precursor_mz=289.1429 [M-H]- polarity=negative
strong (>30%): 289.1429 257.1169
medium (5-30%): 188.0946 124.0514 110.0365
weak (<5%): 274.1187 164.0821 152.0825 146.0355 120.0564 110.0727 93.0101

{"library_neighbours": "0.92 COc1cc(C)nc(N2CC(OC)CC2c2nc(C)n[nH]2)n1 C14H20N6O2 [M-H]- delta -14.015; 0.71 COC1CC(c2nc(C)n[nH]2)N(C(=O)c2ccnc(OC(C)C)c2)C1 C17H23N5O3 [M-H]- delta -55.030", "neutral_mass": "290.1491", "formula": "C13H18N6O2", "precursor_ion": "C13H17N6O2-", "neutral_losses": "CH4O (methanol) to 257.1169", "smiles": "[nH]1nc(C)nc1C1CC(OC)CN1c1nccc(OC)n1", "instrument": "Bruker timsTOF Pro 2", "collision_energy": "20 eV", "ccs": "169.0"}
